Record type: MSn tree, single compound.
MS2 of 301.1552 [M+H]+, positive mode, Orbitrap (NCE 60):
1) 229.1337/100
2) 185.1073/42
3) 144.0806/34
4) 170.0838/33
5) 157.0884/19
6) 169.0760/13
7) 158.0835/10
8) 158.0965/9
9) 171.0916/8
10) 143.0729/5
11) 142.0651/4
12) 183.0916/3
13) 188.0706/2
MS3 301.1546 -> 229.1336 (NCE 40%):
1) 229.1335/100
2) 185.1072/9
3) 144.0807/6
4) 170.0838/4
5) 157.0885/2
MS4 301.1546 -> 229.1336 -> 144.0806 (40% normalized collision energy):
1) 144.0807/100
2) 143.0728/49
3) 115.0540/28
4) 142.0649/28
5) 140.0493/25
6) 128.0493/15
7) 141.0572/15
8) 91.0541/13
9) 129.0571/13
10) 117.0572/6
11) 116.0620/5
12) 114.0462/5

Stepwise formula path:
C17H21N2O3+ -(C3H4O2)-> C14H17N2O+ -(C4H7NO)-> C10H10N+
formula	C17H20N2O3
smiles	CCOC(=O)c1cnc2ccc(C)cc2c1N1CCOCC1
